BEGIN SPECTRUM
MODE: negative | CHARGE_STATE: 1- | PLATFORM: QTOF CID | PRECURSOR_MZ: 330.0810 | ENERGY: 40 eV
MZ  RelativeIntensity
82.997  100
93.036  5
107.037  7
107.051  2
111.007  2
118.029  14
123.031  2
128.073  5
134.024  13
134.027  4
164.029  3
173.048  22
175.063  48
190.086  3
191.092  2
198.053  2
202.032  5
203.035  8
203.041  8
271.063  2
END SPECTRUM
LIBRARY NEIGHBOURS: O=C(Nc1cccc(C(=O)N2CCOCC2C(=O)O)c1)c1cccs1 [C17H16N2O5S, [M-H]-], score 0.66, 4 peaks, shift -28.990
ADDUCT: [M-H]-
FORMULA: C17H17NO4S
FRAGMENTS: 203.035 C11H7O4-; 175.063 C10H9NO2-; 173.048 C10H7NO2-; 118.029 C7H4NO-; 82.997 C4H3S-
SMILES: c1ccsc1CN(C(=O)C1CC1C(=O)O)c1ccc(OC)cc1
